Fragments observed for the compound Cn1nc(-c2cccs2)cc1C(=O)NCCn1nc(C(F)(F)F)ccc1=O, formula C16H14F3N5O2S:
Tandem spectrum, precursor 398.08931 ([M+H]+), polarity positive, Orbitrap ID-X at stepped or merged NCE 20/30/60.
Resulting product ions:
| m/z | rel. int. | ion |
|---|---|---|
| 398.08921 | 67 | C16H15F3N5O2S+ |
| 234.06973 | 20 | C11H12N3OS+ |
| 191.02726 | 100 | C9H7N2OS+ |
| 165.04805 | 5 | C8H9N2S+ |
| 165.02714 | 2 | C5H4F3N2O+ |
| 163.03240 | 28 | C8H7N2S+ |
| 122.00581 | 52 |  |
